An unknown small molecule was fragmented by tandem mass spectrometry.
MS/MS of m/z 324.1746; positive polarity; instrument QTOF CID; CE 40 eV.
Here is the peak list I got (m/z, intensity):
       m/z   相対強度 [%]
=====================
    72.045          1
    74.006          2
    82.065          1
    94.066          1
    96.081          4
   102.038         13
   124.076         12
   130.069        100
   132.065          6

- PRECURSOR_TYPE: [M+H]+
- Composition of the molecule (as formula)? C16H25N3O2S
- Compound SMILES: CC(C(=O)N1CCOCC1c1cccn1C)N1CCSCC1
